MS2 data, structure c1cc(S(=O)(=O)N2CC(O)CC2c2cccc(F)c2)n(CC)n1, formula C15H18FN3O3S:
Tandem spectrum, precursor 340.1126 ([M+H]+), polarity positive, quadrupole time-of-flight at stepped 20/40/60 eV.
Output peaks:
# Tall [> 30 %]
114.9965 [C3H3N2OS+] / 340.1131 [C15H19FN3O3S+]
# Medium [5–30 %]
130.9916 / 146.0534 [C10H7F+] / 147.0609 [C10H8F+] / 162.0721 [C10H9FN+] / 163.0798 / 218.0600
